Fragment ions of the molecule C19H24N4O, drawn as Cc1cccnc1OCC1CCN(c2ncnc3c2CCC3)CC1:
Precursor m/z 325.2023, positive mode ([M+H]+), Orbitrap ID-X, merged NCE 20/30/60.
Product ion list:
| m/z | rel. int. |
|---|---|
| 325.2022 | 45 |
| 230.1539 | 3 |
| 216.1495 | 100 |
| 188.1182 | 5 |
| 174.1026 | 2 |
| 162.1024 | 9 |
| 148.0867 | 29 |
| 136.0868 | 3 |
| 81.0696 | 2 |
| 69.0697 | 3 |
